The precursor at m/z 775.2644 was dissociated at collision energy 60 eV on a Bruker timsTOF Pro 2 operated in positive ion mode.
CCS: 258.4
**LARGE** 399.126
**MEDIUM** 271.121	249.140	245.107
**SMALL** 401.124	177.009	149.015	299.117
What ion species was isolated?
[2M+Na]+
Neutral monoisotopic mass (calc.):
376.1369
Which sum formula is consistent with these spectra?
C18H21FN4O2S
Can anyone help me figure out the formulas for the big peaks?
249.140 C14H18FN2O+
Structure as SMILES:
CC(C(=O)Nc1nccs1)N1CCCN(C(=O)c2ccc(F)cc2)CC1
